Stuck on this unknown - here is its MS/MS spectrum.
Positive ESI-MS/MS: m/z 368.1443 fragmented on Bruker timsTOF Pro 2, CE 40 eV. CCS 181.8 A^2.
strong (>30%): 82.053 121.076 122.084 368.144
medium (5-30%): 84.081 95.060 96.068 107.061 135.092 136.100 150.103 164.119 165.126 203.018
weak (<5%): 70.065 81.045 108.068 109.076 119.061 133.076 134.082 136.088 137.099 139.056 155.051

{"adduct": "[M+H]+", "formula": "C17H22FN3O3S", "smiles": "C(C1CCc2nccn2C1)N(C)S(=O)(=O)c1ccc(OC)c(F)c1C", "name": "3-fluoro-N-({5H,6H,7H,8H-imidazo[1,2-a]pyridin-6-yl}methyl)-4-methoxy-N,2-dimethylbenzene-1-sulfonamide"}
